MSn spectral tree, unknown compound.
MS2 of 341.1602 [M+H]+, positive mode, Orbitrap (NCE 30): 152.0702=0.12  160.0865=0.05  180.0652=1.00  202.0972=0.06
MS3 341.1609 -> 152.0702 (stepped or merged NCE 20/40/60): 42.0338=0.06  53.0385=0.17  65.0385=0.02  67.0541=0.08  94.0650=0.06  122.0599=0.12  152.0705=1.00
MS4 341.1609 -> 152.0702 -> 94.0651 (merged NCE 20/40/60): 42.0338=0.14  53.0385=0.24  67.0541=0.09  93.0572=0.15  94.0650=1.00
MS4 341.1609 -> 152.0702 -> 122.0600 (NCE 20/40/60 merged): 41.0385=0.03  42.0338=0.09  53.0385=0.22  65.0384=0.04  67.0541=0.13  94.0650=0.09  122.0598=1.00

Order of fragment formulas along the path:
C18H21N4O3+ -(C10H11N3O)-> C8H10NO2+ -(C2H2O2)-> C6H8N+
C18H21N4O3+ -(C10H11N3O)-> C8H10NO2+ -(CH2O)-> C7H8NO+
Which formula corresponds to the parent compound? C18H20N4O3. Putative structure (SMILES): COc1cn(CC(=O)NCc2nc3ccccc3n2C)c(C)cc1=O.
